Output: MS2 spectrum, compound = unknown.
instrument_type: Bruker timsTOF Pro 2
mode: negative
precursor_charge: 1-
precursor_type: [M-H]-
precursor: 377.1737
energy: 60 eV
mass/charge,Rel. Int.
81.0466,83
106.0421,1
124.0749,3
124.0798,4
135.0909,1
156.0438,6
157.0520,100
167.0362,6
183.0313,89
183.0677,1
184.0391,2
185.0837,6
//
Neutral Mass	378.1804
Formula	C20H22N6O2
Rdbe	13
Smiles	N(C(=O)c1cc(C)nn1C1CCOCC1)c1nc2cc(C#N)ccc2n1CC
